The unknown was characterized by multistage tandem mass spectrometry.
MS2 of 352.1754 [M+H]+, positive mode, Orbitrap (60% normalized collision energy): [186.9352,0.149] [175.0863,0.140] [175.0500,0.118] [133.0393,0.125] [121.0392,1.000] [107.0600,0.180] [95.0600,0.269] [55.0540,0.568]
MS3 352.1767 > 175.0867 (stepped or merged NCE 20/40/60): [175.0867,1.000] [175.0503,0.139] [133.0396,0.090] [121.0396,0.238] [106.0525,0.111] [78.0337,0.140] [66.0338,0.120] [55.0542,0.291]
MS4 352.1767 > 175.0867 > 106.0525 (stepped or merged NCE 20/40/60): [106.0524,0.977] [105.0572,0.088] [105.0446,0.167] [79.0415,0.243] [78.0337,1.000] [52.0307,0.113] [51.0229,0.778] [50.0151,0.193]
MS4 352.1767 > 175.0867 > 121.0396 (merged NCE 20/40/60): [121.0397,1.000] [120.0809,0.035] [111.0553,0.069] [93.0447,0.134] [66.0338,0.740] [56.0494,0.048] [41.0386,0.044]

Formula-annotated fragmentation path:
C19H22N5O2+ -(C9H11N3O)-> C10H11N2O+ -(C4H5O)-> C6H6N2+
C19H22N5O2+ -(C9H11N3O)-> C10H11N2O+ -(C4H6)-> C6H5N2O+
Question: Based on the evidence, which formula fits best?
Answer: C19H21N5O2
Question: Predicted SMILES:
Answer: c1(NCC2CC2)ccc(C(=O)Nc2n[nH]c(-c3ccc(C)o3)c2C)cn1
Question: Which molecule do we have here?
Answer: 6-[(cyclopropylmethyl)amino]-N-[4-methyl-3-(5-methylfuran-2-yl)-1H-pyrazol-5-yl]pyridine-3-carboxamide
